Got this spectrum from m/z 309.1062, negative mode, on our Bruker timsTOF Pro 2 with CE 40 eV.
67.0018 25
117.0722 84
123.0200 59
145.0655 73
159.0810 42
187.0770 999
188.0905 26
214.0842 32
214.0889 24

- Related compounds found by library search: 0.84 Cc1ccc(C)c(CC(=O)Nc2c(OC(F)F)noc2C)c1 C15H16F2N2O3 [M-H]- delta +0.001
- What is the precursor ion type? [M-H]-
- Formula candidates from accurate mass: C15H16F2N2O3 (+1.9 ppm), C9H18N4O8 (+3.3 ppm), C15H19FN2O2S (-5.3 ppm), C13H15F5N2O (+9.7 ppm), C10H14F4N6O (-9.8 ppm); 45 CHNOPSFCl formulas within 10 ppm
- What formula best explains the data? C15H16F2N2O3
- Annotated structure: Cc1cccc(CCC(=O)Nc2c(OC(F)F)noc2C)c1
